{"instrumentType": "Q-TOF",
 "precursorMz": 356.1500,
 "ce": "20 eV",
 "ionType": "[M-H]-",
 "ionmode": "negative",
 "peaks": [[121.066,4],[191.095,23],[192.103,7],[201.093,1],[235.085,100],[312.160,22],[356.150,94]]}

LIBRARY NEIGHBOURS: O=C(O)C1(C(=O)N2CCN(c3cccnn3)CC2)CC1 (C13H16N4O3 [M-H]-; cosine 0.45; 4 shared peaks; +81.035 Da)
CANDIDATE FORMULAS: C20H23NO5 (-1.0 ppm), C13H29ClN3O4P (-3.2 ppm), C13H28FN3O3S2 (+4.7 ppm), C15H29ClFNO3S (+9.0 ppm); 58 CHNOPSFCl formulas within 10 ppm
FORMULA: C20H23NO5
SMILES: Cc1ccc(OCc2ccc(C(=O)N3CCCC(C(=O)O)C3)o2)c(C)c1
